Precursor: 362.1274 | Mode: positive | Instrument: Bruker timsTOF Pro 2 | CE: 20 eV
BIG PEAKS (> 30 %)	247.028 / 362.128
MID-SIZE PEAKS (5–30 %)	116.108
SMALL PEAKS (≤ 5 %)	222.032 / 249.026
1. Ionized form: [M+H]+
2. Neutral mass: 361.1193
3. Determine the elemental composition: C18H20ClN3O3
4. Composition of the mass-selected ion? C18H21ClN3O3+
5. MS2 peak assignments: 116.108 C6H14NO+
6. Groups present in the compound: urea, benzene ring, pyridine, morpholine, aryl chloride
7. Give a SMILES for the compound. CC1CN(C(=O)Nc2ccnc(Oc3ccccc3Cl)c2)CC(C)O1
